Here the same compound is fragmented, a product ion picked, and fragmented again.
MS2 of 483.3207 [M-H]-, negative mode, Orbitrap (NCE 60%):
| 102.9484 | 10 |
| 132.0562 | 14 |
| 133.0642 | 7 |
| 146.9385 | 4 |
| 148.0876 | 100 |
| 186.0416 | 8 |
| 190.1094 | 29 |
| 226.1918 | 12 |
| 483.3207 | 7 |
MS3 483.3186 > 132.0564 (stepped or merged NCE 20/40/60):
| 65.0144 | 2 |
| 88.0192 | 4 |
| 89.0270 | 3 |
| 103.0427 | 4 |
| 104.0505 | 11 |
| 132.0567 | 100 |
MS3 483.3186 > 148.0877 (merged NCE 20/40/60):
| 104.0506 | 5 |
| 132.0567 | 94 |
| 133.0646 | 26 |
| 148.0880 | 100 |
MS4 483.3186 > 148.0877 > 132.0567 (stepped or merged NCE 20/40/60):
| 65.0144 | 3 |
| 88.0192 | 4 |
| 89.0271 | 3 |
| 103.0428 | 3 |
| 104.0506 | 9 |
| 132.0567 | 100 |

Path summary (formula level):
C25H39N8O2- -(C17H29N5O2)-> C8H10N3- -(CH4)-> C7H6N3-
Formula: C25H40N8O2
Smiles: CC(=O)NC1CC(NC(C)(C)C)CCC1N1CCC(Nc2ncnc3cc(C(C)(C)C)nn23)C1=O
